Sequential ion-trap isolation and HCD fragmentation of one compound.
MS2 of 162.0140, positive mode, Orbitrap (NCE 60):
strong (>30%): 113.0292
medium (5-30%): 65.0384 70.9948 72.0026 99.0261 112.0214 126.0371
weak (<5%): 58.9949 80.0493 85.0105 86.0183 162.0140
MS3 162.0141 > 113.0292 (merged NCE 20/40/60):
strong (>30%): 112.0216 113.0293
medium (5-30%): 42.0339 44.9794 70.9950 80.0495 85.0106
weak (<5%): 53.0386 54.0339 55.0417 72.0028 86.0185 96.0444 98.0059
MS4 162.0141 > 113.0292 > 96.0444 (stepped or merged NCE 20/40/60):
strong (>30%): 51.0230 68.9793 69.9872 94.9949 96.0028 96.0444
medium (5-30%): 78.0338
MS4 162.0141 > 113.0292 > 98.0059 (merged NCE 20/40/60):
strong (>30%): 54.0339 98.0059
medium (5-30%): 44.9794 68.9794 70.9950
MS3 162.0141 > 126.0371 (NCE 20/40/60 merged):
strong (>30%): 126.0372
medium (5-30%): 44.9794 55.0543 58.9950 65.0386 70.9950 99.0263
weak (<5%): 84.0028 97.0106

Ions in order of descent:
C6H9ClNS+ -(CH2Cl)-> C5H7NS+ -(CH3)-> C4H4NS+
C6H9ClNS+ -(ClH)-> C6H8NS+
1. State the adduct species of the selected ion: [M+H]+
2. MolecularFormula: C6H8ClNS
3. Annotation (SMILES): Cc1ncsc1CCCl
4. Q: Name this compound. Clomethiazole
